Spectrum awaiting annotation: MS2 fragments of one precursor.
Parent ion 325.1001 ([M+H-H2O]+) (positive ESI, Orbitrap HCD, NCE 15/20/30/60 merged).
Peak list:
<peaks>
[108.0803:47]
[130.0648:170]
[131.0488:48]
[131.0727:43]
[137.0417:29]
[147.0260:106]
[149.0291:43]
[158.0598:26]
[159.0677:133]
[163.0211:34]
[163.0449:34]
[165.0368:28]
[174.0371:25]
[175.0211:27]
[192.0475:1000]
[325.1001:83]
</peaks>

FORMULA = C18H18N2O3S
SMILES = Cc1ccccc1NC(=O)NCC(O)c1ccc(-c2ccco2)s1
